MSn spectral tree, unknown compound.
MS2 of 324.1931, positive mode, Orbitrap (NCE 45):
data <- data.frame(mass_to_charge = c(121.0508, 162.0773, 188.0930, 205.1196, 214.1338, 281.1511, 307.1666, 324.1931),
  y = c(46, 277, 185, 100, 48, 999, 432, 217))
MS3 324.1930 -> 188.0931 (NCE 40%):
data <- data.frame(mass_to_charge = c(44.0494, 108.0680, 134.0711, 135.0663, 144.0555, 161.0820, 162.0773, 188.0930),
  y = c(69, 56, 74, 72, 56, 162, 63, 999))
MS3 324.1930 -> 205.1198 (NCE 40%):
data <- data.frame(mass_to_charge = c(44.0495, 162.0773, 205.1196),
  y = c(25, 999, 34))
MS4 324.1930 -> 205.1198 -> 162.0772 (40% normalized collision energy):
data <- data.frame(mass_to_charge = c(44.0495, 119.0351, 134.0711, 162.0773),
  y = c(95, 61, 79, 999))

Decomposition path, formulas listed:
C17H22N7+ -(C8H12N2)-> C9H10N5+
C17H22N7+ -(C8H9N)-> C9H13N6+ -(C2H5N)-> C7H8N5+
- Adduct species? [M+H]+
- Neutral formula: C17H21N7
- Give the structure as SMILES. NCCn1ncc2c(N3CCN(c4ccccc4)CC3)ncnc21
